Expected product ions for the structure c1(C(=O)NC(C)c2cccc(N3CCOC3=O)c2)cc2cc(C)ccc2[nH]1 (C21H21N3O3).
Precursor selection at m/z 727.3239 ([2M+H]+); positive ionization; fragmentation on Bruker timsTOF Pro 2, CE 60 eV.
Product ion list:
# BIG PEAKS (above 30% of base peak)
132.081 / 190.087
# MID-SIZE PEAKS (5-30%)
146.097 / 175.087
# SMALL PEAKS (below 5%)
118.065 / 158.061
Collision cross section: 257.9
